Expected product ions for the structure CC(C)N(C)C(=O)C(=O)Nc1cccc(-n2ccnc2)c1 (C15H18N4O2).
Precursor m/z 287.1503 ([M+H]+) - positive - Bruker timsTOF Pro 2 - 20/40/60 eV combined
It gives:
strong (>30%): 186.0675
medium (5-30%): 287.1512 117.0574 131.0609 145.0402
weak (<5%): 132.0449 104.0501 116.0501
